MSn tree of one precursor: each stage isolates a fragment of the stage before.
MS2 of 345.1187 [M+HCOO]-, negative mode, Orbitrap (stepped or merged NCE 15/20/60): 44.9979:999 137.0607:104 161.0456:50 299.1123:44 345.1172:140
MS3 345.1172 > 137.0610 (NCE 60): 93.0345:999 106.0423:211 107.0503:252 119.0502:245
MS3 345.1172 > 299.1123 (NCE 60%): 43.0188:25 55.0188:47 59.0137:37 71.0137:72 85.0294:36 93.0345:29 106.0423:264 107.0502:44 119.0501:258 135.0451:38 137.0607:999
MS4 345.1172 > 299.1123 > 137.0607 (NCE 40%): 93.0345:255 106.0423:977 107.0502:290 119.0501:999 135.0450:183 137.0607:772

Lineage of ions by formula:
C15H21O9- -(C7H12O7)-> C8H9O2-
C15H21O9- -(CH2O2)-> C14H19O7- -(C6H10O5)-> C8H9O2-
Question: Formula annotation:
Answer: C14H20O7
Question: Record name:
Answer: Icariside D2
Question: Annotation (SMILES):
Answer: OCCc1ccc(OC2OC(CO)C(O)C(O)C2O)cc1
Question: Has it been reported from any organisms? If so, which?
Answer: Rhodiola crenulata
